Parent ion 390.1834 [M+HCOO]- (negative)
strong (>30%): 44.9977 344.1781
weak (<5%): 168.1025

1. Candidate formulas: C19H24FN3O2 (-0.2 ppm), C10H27N5O8 (-2.2 ppm), C14H25ClFN7 (+2.3 ppm), C14H27F4N3S (-2.9 ppm); 18 CHNOPSFCl formulas within 5 ppm
2. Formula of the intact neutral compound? C19H24FN3O2
3. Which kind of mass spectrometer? Orbitrap ID-X
4. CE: NCE 20%
